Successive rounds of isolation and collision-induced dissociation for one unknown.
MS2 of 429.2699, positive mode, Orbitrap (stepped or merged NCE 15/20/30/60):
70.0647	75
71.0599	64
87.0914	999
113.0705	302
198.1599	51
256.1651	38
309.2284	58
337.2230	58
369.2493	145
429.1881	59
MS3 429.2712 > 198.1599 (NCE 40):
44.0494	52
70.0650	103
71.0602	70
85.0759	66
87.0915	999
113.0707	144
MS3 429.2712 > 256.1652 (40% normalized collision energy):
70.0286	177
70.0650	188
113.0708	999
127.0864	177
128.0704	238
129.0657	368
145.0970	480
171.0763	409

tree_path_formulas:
C20H37N4O6+ -(C10H17NO5)-> C10H20N3O+
C20H37N4O6+ -(C8H15NO3)-> C12H22N3O3+
{"adduct": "[M+H]+", "formula": "C20H36N4O6", "smiles": "CCC(C)C(NC(=O)N1CCN(C(=O)NC(C(=O)OC)C(C)CC)CC1)C(=O)OC"}
